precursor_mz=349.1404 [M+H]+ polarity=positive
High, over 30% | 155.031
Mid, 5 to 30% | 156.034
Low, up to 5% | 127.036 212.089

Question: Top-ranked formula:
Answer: C15H22F2N2O3S
Question: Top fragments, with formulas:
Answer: 212.089 C11H12F2NO+, 155.031 C8H5F2O+, 127.036 C7H5F2+
Question: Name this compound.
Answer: 2,4-difluoro-5-methyl-N-{3-[N-(propan-2-yl)methanesulfonamido]propyl}benzamide
Question: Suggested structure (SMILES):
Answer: Cc1cc(C(=O)NCCCN(C(C)C)S(C)(=O)=O)c(F)cc1F
Question: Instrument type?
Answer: Bruker timsTOF Pro 2
Question: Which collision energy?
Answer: 40 eV
Question: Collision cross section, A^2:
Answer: 172.5
